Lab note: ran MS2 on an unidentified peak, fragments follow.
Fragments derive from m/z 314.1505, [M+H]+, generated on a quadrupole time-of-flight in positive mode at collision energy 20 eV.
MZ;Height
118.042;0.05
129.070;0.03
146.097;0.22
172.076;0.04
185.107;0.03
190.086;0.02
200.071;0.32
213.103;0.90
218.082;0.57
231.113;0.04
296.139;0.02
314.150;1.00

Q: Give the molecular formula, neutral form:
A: C17H19N3O3
Q: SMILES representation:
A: Cc1cc(C)n(Cc2ccc(C(=O)NC3(C(=O)O)CC3)cc2)n1
